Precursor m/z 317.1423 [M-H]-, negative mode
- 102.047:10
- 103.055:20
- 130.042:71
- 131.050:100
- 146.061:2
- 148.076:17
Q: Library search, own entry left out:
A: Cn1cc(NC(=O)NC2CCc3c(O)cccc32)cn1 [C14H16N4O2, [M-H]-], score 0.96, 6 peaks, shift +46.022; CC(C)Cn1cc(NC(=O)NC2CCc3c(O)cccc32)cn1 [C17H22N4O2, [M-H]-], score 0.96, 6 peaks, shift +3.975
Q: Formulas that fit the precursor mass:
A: C16H19FN4O2 (+1.2 ppm), C13H20F2N4O3 (-2.4 ppm), C16H27FOS2 (+2.6 ppm), C11H25F2N2O4P (-7.6 ppm); 38 CHNOPSFCl formulas within 10 ppm
Q: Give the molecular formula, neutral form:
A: C16H19FN4O2
Q: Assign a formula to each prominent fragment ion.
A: 148.076 C9H10NO-; 131.050 C9H7O-; 103.055 C8H7-
Q: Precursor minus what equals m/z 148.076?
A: C7H8FN3O
Q: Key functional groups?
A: phenol; urea; benzene ring; pyrazole
Q: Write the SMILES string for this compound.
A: O=C(NCc1cnn(CCF)c1)NC1CCc2c(O)cccc21
Q: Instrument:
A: Bruker timsTOF Pro 2
Q: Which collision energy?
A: 60 eV
Q: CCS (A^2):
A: 169.2
